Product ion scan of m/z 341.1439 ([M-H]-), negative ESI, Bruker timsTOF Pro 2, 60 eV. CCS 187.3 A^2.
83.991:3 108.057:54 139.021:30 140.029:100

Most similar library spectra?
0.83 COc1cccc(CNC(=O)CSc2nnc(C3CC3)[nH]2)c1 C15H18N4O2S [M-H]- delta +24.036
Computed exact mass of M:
342.1514
Which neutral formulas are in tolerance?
C18H22N4OS (-0.7 ppm), C15H20F2N4O3 (+2.4 ppm), C14H25ClF2N2O3 (-2.9 ppm), C12H27ClN4O3S (+5.7 ppm); 51 CHNOPSFCl formulas within 10 ppm
Assigned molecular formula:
C18H22N4OS
Best-matching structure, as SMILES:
c1(C)cc(C)c(N2CCC(Sc3nnc(C4CC4)[nH]3)C2=O)c(C)c1
